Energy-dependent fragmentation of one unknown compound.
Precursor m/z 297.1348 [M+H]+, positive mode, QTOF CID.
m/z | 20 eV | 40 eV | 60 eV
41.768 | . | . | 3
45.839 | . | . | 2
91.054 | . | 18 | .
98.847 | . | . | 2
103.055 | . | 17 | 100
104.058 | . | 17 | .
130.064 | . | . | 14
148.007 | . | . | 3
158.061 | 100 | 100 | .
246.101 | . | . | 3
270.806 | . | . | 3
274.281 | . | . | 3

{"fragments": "158.061 C10H8NO+, 130.064 C9H8N+", "formula": "C16H16N4O2", "smiles": "Cc1ccc2cc(C(=O)NCc3nnc(C4CC4)o3)[nH]c2c1"}
